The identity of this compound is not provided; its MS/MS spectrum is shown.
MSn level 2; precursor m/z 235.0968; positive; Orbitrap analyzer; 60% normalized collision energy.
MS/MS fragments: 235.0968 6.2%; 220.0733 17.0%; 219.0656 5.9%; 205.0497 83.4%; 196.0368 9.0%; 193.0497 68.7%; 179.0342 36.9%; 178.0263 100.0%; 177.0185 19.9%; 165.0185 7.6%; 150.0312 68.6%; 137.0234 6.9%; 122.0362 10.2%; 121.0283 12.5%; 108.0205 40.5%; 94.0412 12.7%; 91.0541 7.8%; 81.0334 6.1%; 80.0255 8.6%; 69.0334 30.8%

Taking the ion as [M+H]+, the neutral mass is 235.0968 - 1.0073 = 234.0895 Da.
We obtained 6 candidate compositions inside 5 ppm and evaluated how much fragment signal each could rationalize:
C13H14O4 +1.3 ppm, 98%
C6H14N6O2S -1.6 ppm, 79%
C11H16F2OS +2.3 ppm, 87%
C13H14O4 accounts for m/z 108.0205 as C6H4O2+, something the runner-up C11H16F2OS cannot do.
We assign C13H14O4, which fits the MS/MS peaks best (+1.3 ppm; RDBE = 7).
Product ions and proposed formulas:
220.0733 C12H12O4+, loss of a methyl radical (CH3)
205.0497 C11H9O4+, loss of C2H6
193.0497 C10H9O4+, loss of C3H6
179.0342 C9H7O4+, loss of C4H8
178.0263 C9H6O4+, loss of C4H9
177.0185 C9H5O4+, loss of C4H10
150.0312 C8H6O3+, loss of C5H9O
108.0205 C6H4O2+, loss of C7H11O2
69.0334 C4H5O+, loss of C9H10O3
Which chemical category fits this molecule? Organoheterocyclic compounds > Benzopyrans > 1-benzopyrans
Verdict: Antibiotic LL-D253gamma, formula C13H14O4, SMILES COc1cc2c(c3c1C(=O)CC(C)O3)CCO2.
